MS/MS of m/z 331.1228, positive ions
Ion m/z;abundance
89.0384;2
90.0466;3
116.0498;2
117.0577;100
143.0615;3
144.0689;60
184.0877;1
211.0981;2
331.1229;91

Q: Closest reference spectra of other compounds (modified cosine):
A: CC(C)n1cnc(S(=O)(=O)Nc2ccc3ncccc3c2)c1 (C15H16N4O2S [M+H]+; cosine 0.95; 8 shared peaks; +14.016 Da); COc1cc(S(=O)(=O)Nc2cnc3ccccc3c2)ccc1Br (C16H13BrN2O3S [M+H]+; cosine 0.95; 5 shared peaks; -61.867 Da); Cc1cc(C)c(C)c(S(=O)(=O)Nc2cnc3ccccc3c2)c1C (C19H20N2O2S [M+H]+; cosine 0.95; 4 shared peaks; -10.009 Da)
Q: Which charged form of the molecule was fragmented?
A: [M+H]+
Q: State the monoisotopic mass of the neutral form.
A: 330.1150
Q: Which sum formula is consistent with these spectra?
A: C16H18N4O2S
Q: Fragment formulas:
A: 144.0689 C9H8N2+; 143.0615 C9H7N2+
Q: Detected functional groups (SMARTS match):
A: aniline nitrogen; sulfonamide; benzene ring; pyridine; imidazole
Q: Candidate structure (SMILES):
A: CCC(C)n1cnc(S(=O)(=O)Nc2ccc3ncccc3c2)c1
Q: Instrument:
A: Bruker timsTOF Pro 2
Q: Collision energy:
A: 20/40/60 eV combined
Q: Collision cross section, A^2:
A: 184.4
